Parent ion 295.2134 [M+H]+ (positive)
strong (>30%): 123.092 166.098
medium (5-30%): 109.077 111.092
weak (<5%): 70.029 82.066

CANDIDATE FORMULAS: C15H26N4O2 (+1.9 ppm), C12H27FN4O3 (-2.0 ppm), C10H27ClN8 (+4.8 ppm); 9 CHNOPSFCl formulas within 10 ppm
FORMULA: C15H26N4O2
PRECURSOR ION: C15H27N4O2+
FRAGMENTS: 166.098 C8H12N3O+; 123.092 C7H11N2+; 111.092 C6H11N2+; 109.077 C6H9N2+
RDBE: 5
GROUPS: urea, morpholine, pyrazole
SMILES: CCCC1CN(C(=O)NCc2c(C)nn(C)c2C)CCO1
NAME: 2-propyl-N-[(1,3,5-trimethyl-1H-pyrazol-4-yl)methyl]morpholine-4-carboxamide
INSTRUMENT: Bruker timsTOF Pro 2
COLLISION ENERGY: 40 eV
CCS: 179.8
